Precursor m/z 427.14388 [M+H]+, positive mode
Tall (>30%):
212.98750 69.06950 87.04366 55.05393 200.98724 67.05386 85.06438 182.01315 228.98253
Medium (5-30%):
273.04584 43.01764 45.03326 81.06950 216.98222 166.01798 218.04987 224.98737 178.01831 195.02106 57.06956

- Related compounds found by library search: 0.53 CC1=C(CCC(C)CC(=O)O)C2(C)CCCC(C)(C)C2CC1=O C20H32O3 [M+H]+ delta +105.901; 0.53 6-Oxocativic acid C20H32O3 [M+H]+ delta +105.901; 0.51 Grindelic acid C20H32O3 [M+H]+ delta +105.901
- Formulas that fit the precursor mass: C22H28Cl2O4 (+0.3 ppm), C12H24FN8O4PS (+0.7 ppm), C16H31ClF3O3PS (-1.4 ppm), C16H17F3N8O3 (-2.3 ppm), C14H19FN10O3S (+4.6 ppm); 117 CHNOPSFCl formulas within 5 ppm
- Which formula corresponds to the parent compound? C22H28Cl2O4
- What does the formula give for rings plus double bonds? 8
- Can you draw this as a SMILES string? CCCCC1(C2CCCC2)Cc2cc(OCCCC(=O)O)c(Cl)c(Cl)c2C1=O
- So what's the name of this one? DCPIB
- Instrument: Orbitrap ID-X
- Collision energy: NCE 60%
